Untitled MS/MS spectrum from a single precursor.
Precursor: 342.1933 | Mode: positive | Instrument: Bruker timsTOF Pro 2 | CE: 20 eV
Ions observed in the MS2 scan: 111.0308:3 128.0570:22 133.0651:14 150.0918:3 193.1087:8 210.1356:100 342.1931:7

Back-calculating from [M+H]+, 342.1933 - 1.0073 yields a neutral mass of 341.1860 Da.
Elemental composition C18H23N5O2 (+2.5 ppm, RDBE 10), picked from 32 formulas within 10 ppm.
Here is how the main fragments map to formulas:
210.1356 C9H16N5O+, loss of C9H8O
193.1087 C9H13N4O+, loss of C9H11NO
133.0651 C9H9O+, loss of C9H15N5O
128.0570 C3H6N5O+, loss of C15H18O
111.0308 C3H3N4O+, loss of C15H21NO
Fragments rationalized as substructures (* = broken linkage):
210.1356 *NC(=O)Nc1ncn(C2CCCCC2)n1
193.1087 *C(=O)Nc1ncn(C2CCCCC2)n1
133.0651 *C1c2ccccc2CC1O
128.0570 *NC(=O)Nc1ncn(*)n1
We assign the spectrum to 1-(1-cyclohexyl-1H-1,2,4-triazol-3-yl)-3-(2-hydroxy-2,3-dihydro-1H-inden-1-yl)urea, formula C18H23N5O2, SMILES O=C(Nc1ncn(C2CCCCC2)n1)NC1c2ccccc2CC1O.
